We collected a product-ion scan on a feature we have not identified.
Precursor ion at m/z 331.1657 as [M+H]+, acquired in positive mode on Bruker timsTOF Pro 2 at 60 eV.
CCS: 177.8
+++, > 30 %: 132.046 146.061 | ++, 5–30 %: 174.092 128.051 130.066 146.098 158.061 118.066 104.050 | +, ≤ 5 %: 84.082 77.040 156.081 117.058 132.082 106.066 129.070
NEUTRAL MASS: 330.1580
PRECURSOR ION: C18H23N2O4+
FRAGMENTS: 174.092 C11H12NO+; 146.061 C9H8NO+; 132.046 C8H6NO+; 130.066 C9H8N+; 128.051 C9H6N+
DIAGNOSTIC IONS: 77.040 = phenyl
FORMULA: C18H22N2O4
RDBE: 9
GROUPS: carboxylic acid; amide; lactam; benzene ring; pyrrolidine
NAME: 3-methyl-1-[3-(2-oxo-1,2,3,4-tetrahydroquinolin-3-yl)propanoyl]pyrrolidine-3-carboxylic acid
SMILES: CC1(C(=O)O)CCN(C(=O)CCC2Cc3ccccc3NC2=O)C1
